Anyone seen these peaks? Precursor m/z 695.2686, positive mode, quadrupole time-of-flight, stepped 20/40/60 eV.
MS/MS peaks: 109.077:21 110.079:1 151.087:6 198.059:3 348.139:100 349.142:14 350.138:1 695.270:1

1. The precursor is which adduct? [2M+H]+
2. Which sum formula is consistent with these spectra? C17H21N3O3S
3. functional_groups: amide, sulfone, benzene ring, pyrazole
4. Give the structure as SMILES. O=S1(=O)CC(N(C)C(=O)CCc2c(C)n[nH]c2C)c2ccccc21
